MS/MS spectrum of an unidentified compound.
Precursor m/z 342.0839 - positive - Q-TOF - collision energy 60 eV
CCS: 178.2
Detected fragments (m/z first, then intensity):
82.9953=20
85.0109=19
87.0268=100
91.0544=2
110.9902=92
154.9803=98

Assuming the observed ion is [M+H]+, M is 342.0839 - 1.0073 = 341.0766 Da.
Candidates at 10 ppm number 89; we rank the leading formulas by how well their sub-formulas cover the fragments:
C12H20FNO5S2 -0.2 ppm, 100%
C10H14F3N5O3S -0.9 ppm, 100%
C13H13F2N5O2S +2.4 ppm, 100%
C15H19NO4S2 +3.1 ppm, 100%
Result: C15H19NO4S2 (+3.1 ppm, RDBE 7). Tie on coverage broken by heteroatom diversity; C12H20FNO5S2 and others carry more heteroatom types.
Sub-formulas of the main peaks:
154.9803 C6H3O3S+, loss of C9H17NOS
110.9902 C5H3OS+, loss of C10H17NO3S
87.0268 C4H7S+, loss of C11H13NO4S
85.0109 C4H5S+, loss of C11H15NO4S
82.9953 C4H3S+, loss of C11H17NO4S
Answer: 5-{[(oxolan-2-yl)methyl](thiolan-3-yl)carbamoyl}thiophene-2-carboxylic acid; C15H19NO4S2; c1(C(=O)N(CC2CCCO2)C2CCSC2)ccc(C(=O)O)s1
